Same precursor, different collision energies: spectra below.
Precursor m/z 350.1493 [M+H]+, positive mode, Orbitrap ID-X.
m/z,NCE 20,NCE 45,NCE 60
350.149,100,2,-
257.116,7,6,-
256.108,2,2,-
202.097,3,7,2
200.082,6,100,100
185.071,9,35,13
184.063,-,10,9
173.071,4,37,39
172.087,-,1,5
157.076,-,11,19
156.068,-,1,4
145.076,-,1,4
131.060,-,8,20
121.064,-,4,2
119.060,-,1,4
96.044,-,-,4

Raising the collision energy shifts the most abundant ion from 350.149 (C20H20N3O3+) to 200.082 (C11H10N3O+).
1. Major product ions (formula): 200.082 C11H10N3O+, 185.071 C11H9N2O+, 173.071 C10H9N2O+, 157.076 C10H9N2+, 131.060 C8H7N2+
2. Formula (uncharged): C20H19N3O3
3. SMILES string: CC(Oc1ccccc1)C(=O)N1CCc2nc3ccccn3c(=O)c2C1
